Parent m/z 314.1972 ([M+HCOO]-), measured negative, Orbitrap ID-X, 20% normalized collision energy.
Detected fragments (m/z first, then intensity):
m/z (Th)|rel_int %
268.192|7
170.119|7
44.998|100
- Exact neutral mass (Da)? 269.1991
- Possible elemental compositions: C15H27NO3 (-0.4 ppm)
- Give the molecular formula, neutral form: C15H27NO3
- The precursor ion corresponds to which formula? C16H28NO5-
- MS2 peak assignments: 268.192 C15H26NO3-, 170.119 C9H16NO2-
- Deduced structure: CC(NC(=O)CC1(O)CCCCC1)C1CCOCC1
